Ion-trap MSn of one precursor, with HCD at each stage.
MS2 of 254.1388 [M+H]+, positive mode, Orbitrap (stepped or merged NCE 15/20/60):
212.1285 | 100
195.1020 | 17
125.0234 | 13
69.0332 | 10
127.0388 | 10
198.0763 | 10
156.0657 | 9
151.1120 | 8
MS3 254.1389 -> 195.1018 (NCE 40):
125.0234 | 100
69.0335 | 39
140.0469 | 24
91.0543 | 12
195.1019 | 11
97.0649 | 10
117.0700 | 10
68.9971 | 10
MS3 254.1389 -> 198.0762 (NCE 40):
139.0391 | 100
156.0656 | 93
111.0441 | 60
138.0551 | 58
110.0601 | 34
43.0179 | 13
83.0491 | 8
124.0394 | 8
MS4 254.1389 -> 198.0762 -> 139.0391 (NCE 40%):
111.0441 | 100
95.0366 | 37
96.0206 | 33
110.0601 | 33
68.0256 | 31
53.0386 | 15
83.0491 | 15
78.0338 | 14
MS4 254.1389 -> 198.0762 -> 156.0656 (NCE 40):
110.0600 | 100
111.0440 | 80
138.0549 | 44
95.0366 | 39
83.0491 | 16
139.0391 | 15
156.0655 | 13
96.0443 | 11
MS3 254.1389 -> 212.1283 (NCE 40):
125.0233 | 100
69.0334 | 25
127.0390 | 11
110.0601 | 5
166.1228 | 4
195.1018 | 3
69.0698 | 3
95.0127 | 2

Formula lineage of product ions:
C13H20NO4+ -(C2H5NO)-> C11H15O3+
C13H20NO4+ -(C4H8)-> C9H12NO4+ -(C2H5NO)-> C7H7O3+
C13H20NO4+ -(C4H8)-> C9H12NO4+ -(C2H2O)-> C7H10NO3+
C13H20NO4+ -(C2H2O)-> C11H18NO3+
FORMULA	C13H19NO4
NAME	Campyrone A
SMILES	CCC(C)C(NC(C)=O)c1cc(OC)cc(=O)o1
